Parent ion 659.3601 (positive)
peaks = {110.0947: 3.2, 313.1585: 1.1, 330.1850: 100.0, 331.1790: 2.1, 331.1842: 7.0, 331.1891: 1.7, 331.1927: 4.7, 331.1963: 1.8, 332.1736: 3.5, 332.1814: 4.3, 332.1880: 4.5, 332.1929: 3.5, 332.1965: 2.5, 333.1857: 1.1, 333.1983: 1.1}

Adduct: [2M+H]+
Formula: C15H27N3O3S
Smiles: CC(C)NS(=O)(=O)C1CCN(C(=O)C2CCC(C3CC3)N2)C1
Instrument: Bruker timsTOF Pro 2
Collision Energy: 40 eV
Ccs: 244.1
